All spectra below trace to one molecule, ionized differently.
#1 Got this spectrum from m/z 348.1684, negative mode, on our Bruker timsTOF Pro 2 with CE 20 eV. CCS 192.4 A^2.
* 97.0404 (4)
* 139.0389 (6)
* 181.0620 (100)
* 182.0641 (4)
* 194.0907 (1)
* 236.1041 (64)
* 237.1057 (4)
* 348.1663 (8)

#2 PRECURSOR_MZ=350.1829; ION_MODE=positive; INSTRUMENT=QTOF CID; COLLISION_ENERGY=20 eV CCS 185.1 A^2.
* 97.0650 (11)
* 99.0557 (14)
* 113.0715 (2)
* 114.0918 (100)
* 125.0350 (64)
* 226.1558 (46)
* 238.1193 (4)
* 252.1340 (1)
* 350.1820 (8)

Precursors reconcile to 349.1757 from 348.1684 as [M-H]-, 349.1756 from 350.1829 as [M+H]+.
formula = C16H23N5O4
fragments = from the [M+H]+ precursor, 226.1558 C11H20N3O2+; 125.0350 C5H5N2O2+; 114.0918 C6H12NO+; 99.0557 C4H7N2O+; 97.0650 C6H9O+
smiles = Cc1cc(NC(=O)NC(c2nc(C(C)C)no2)C2CCOCC2)no1
